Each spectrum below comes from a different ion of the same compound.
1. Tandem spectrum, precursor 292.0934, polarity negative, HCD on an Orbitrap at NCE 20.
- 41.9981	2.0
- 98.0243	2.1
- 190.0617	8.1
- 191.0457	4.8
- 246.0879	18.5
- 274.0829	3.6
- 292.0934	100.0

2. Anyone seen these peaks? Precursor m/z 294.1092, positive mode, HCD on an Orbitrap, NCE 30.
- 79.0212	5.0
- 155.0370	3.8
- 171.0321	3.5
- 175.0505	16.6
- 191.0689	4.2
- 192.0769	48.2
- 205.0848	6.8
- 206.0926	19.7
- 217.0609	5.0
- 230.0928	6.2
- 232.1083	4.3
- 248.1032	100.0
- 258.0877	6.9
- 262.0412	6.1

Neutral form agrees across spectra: 293.1007 from 292.0934 as [M-H]-, 293.1019 from 294.1092 as [M+H]+.
FORMULA	C13H15N3O5
FRAGMENTS	from the [M+H]+ precursor, 258.0877 C13H12N3O3+; 248.1032 C12H14N3O3+; 206.0926 C10H12N3O2+; 192.0769 C9H10N3O2+; 175.0505 C9H7N2O2+
SMILES	Cc1cc(C(=O)NCC(C)(O)C(=O)O)c2c(C)noc2n1
